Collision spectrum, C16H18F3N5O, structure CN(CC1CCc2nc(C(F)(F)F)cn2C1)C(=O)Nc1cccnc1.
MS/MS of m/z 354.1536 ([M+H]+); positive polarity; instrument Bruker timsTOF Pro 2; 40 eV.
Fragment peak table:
strong (>30%): 121.040 [C6H5N2O+]
medium (5-30%): 314.141 [C16H17FN5O+] 183.073 [C9H9F2N2+] 234.121 [C10H15F3N3+] 203.079 [C9H10F3N2+] 194.109 [C10H13FN3+] 334.149 [C16H18F2N5O+] 237.114 255.104 151.067 [C8H8FN2+] 214.116
weak (<5%): 201.063 [C9H8F3N2+] 294.135 [C16H16N5O+] 163.067 243.105 [C10H13F2N4O+] 171.073 [C8H9F2N2+]
Ion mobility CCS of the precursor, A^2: 173.7
